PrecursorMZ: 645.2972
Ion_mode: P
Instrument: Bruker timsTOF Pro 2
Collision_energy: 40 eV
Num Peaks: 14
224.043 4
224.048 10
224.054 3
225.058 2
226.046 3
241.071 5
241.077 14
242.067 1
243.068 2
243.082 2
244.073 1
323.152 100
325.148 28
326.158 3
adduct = [2M+H]+
formula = C17H23ClN2O2
name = 5-butanamido-2-chloro-N-cyclohexylbenzamide
smiles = N(C(=O)CCC)c1ccc(Cl)c(C(=O)NC2CCCCC2)c1
